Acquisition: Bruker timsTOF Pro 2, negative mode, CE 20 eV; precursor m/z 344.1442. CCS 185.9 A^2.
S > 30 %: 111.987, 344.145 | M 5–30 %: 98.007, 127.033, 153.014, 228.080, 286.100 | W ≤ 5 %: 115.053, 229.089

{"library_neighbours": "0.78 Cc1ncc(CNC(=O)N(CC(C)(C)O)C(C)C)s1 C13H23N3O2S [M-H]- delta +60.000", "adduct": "[M-H]-", "neutral_mass": "345.1511", "candidate_formulas": "C9H25FN7O2PS (+0.8 ppm), C18H23N3O2S (+1.1 ppm), C19H24NO3P (+6.1 ppm); 56 CHNOPSFCl formulas within 10 ppm", "formula": "C18H23N3O2S", "fragments": "228.080 C9H14N3O2S-, 153.014 C6H5N2OS-, 98.007 C4H4NS-", "groups": "alcohol; urea; benzene ring; thiazole", "smiles": "Cc1ncc(CNC(=O)N(CCCO)C2CCc3ccccc32)s1"}
